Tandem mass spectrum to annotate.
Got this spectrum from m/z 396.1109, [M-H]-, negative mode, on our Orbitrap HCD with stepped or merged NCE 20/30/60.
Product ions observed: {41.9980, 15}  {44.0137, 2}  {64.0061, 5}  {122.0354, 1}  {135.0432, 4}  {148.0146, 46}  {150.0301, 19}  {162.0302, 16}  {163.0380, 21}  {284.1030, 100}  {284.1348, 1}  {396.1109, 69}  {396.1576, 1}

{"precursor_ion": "C21H19ClN3O3-", "diagnostic_ions": "41.9980 = cyanate", "formula": "C21H20ClN3O3", "groups": "lactam, methoxy, urea, benzene ring, aryl chloride", "smiles": "COc1ccc(CCN2CC3=C(C2=O)C(c2ccccc2Cl)NC(=O)N3)cc1"}
